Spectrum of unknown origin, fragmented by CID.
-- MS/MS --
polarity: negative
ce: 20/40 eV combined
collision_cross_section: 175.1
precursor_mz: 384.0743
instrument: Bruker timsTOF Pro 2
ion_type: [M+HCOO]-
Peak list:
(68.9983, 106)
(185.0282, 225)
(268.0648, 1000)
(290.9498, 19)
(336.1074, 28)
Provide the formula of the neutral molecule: C13H16F3NO4S
functional_groups: alcohol; methoxy; sulfonamide; benzene ring; pyrrolidine; trifluoromethyl
Tentative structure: C1(O)(C(F)(F)F)CCN(S(=O)(=O)c2cc(C)ccc2OC)C1
